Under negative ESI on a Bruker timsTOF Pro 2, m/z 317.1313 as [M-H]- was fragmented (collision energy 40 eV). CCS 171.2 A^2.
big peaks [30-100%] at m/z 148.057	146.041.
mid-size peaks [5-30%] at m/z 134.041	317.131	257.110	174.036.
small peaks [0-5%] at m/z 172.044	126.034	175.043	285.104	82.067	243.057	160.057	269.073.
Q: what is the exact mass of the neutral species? 318.1380. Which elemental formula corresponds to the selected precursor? C17H18FN2O3-. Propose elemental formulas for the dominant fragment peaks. 257.110 C15H14FN2O-, 174.036 C10H5FNO-, 148.057 C9H7FN-, 146.041 C9H5FN-, 134.041 C8H5FN-. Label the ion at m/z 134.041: C8H5FN-. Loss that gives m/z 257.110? C2H4O2. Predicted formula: C17H19FN2O3. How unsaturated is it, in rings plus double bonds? 9. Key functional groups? ester, amide, methoxy, benzene ring, indole, aryl fluoride. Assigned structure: COC(=O)C(C)(NC(=O)Cc1c[nH]c2cc(F)ccc12)C1CC1.
